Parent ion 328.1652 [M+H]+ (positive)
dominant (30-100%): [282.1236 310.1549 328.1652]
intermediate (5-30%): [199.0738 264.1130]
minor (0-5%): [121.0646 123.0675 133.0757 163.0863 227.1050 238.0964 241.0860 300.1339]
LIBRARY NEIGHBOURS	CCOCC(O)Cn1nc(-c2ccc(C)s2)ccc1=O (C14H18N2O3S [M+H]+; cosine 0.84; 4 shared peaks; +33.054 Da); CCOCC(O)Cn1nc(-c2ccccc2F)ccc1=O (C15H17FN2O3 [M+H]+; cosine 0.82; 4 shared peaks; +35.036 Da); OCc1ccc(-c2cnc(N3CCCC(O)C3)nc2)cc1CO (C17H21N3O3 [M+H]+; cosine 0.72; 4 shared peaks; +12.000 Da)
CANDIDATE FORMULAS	C16H23F2N3S (-0.5 ppm), C18H21N3O3 (-1.1 ppm), C14H25F3NO2P (+1.3 ppm), C13H24F3N3OS (-4.0 ppm), C18H24ClF2N (+4.2 ppm); 18 CHNOPSFCl formulas within 5 ppm
FORMULA	C18H21N3O3
SMILES	CCOc1ccccc1NC(=O)c1cc(C2CCOCC2)ncn1
NAME	N-(2-Ethoxyphenyl)-6-(oxan-4-yl)pyrimidine-4-carboxamide
INSTRUMENT	Orbitrap ID-X
COLLISION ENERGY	30% (normalized)
